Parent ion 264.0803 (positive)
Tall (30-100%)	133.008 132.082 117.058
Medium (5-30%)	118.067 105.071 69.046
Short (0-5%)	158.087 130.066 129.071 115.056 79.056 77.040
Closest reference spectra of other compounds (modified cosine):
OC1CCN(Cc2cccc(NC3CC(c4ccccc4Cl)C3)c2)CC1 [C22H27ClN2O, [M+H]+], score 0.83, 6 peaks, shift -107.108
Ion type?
[M+H]+
Q: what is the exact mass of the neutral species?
263.0728
Which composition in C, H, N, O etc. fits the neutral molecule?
C12H13N3O2S
Identify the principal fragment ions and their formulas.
133.008 C3H5N2O2S+; 132.082 C9H10N+; 118.067 C8H8N+; 117.058 C8H7N+; 105.071 C8H9+
Assigned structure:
Cc1cccc2c1CCN2S(=O)(=O)c1cn[nH]c1
MS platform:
Bruker timsTOF Pro 2
Collision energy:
40 eV
CCS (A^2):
164.0
